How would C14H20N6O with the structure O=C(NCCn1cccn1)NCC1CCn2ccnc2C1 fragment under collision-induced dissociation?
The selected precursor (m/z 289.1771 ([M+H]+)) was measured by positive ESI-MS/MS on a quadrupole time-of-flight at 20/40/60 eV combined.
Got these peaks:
178.0983  1.00 C9H12N3O+; 289.1777  0.91 C14H21N6O+; 135.0923  0.25 C8H11N2+; 152.1190  0.24 C8H14N3+; 121.0764  0.23 C7H9N2+; 138.0667  0.15 C6H8N3O+; 95.0607  0.08 C5H7N2+; 81.0449  0.07 C4H5N2+
